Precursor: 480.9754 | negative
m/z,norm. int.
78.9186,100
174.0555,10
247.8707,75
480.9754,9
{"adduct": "[M-H]-", "neutral_mass": "481.9841", "formula": "C19H20Br2N2O3", "smiles": "CC1(C)OCC(NC(=O)Nc2ccc(Br)cc2Br)C(c2ccccc2)O1", "instrument": "Orbitrap ID-X, MSn scans merged into one pseudo-MS2", "collision_energy": "NCE 20/30/40/60 merged"}
